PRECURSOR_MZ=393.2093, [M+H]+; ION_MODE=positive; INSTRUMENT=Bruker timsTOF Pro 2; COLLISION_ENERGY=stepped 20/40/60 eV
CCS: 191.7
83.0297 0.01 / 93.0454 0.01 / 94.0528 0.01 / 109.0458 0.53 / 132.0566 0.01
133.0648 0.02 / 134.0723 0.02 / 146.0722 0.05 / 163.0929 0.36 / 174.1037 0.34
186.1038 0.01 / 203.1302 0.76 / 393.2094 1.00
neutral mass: 392.2012
candidate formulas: C23H25FN4O (+2.0 ppm), C22H30ClFN2O (-2.7 ppm), C16H32ClF3N2O3 (-8.5 ppm), C15H26F2N6O4 (+9.3 ppm), C12H31Cl2FN8O (+9.8 ppm); 74 CHNOPSFCl formulas within 10 ppm
formula: C23H25FN4O
groups: amide; benzene ring; pyridine; piperidine; aryl fluoride
smiles: O=C(N1CCCC(c2nnc3ccccn23)C1)C1(c2ccc(F)cc2)CCCC1
name: 1-[1-(4-fluorophenyl)cyclopentanecarbonyl]-3-{[1,2,4]triazolo[4,3-a]pyridin-3-yl}piperidine
